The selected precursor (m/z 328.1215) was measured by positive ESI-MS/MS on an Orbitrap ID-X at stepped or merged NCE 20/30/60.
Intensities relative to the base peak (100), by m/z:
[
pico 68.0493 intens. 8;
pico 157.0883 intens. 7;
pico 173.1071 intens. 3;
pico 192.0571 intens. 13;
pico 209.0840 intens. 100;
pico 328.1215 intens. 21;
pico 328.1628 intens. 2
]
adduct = [M+H]+
formula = C18H18ClN3O
smiles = Cc1ccc(N(C(=O)Nc2ccccc2)C2=NCCC2)cc1Cl
